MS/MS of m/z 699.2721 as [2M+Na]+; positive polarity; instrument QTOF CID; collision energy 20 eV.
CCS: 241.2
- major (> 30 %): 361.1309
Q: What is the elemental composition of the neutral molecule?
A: C15H22N4O3S
